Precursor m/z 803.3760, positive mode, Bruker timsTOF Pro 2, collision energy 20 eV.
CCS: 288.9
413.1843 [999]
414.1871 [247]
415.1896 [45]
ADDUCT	[2M+Na]+
FORMULA	C24H26N2O3
FRAGMENTS	413.1843 C24H26N2NaO3+
